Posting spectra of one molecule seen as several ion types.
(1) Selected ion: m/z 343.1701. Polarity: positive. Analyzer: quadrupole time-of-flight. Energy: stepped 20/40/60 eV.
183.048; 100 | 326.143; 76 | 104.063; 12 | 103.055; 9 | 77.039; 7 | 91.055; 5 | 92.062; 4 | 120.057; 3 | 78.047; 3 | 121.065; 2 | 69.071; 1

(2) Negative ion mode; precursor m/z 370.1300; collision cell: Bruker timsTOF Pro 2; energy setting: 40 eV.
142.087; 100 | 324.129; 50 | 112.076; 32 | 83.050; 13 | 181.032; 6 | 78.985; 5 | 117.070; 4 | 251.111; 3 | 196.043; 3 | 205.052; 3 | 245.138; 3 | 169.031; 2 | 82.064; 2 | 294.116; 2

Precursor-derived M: 325.1363 from 343.1701 as [M+NH4]+; 325.1318 from 370.1300 as [M+HCOO]-.
Assigned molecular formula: C16H23NO4S
MS2 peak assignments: from the [M+HCOO]- precursor, 181.032 C9H9O2S-; 142.087 C7H12NO2-; 112.076 C6H10NO-; 83.050 C5H7O-; 78.985 CH3O2S-
Top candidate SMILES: Cc1ccc(CNC(=O)C2(C(C)C)COC2)cc1S(C)(=O)=O
